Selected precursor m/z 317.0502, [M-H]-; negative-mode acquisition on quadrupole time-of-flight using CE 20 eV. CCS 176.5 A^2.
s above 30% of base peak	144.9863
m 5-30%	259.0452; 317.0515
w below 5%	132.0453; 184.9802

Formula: C16H12ClFN2O2
Smiles: C(#N)Cc1ccc(NC(=O)COc2ccc(F)cc2Cl)cc1
Name: 2-(2-chloro-4-fluorophenoxy)-N-[4-(cyanomethyl)phenyl]acetamide
